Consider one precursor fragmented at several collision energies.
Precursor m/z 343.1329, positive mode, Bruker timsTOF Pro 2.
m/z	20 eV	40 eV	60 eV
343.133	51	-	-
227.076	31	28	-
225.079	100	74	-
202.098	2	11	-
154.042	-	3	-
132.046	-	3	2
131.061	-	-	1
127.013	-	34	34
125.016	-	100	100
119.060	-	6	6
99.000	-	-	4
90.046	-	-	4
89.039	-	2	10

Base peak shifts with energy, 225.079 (C11H14ClN2O+) first, then 125.016 (C7H6Cl+) at the top of the ramp.
Question: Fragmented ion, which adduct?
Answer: [M+H]+
Question: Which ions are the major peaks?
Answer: 225.079 C11H14ClN2O+; 202.098 C11H12N3O+; 125.016 C7H6Cl+
Question: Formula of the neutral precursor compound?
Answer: C18H19ClN4O
Question: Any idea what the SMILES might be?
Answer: O=C(NCCCn1cnc2ccccc21)NCc1ccccc1Cl
Question: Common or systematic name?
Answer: 3-[3-(1H-1,3-benzodiazol-1-yl)propyl]-1-[(2-chlorophenyl)methyl]urea
